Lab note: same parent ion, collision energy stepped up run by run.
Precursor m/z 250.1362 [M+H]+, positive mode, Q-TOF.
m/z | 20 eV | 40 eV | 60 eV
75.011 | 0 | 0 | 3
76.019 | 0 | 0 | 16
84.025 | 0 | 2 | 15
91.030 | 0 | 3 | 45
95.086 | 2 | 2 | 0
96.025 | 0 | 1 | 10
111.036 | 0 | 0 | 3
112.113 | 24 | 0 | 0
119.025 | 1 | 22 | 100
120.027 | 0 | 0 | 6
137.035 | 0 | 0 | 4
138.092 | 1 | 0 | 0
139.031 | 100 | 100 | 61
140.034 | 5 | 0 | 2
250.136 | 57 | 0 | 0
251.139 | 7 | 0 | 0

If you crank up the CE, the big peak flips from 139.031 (C6H4FN2O+) to 119.025 (C6H3N2O+).
Fragments: 139.031 C6H4FN2O+; 119.025 C6H3N2O+; 112.113 C7H14N+; 96.025 C5H3FN+; 91.030 C5H3N2+; 76.019 C5H2N+
Formula: C13H16FN3O
Smiles: O=C(Nc1ccc(F)nc1)N1CCC2(CCC2)C1
